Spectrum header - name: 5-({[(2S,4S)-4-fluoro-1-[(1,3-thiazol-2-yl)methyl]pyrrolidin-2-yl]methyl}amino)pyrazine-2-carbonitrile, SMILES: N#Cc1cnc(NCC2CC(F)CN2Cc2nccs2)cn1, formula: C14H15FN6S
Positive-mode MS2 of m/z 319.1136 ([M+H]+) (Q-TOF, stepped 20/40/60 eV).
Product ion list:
-----
[234.1159,1000] C11H13FN5+
[319.1140,895] C14H16FN6S+
[94.0655,749] C6H8N+
[199.0706,420] C9H12FN2S+
[114.0718,388] C6H9FN+
[98.0063,278] C4H4NS+
[133.0514,216] C6H5N4+
[214.1094,195] C11H12N5+
[86.0066,124] C3H4NS+
[82.0659,100] C5H8N+
[102.0718,84] C5H9FN+
[185.0830,75] C10H9N4+
-----
Ion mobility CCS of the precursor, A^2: 171.0
